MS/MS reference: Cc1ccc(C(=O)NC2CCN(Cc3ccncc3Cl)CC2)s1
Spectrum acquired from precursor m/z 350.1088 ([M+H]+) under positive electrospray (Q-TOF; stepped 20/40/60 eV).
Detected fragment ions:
30-100%:
125.006 [C6H5OS+]	350.110 [C17H21ClN3OS+]
5-30%:
209.085 [C11H14ClN2+]	97.011 [C5H5S+]
0-5%:
128.008	155.037 [C7H8ClN2+]	181.058
Ion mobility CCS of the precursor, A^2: 181.3
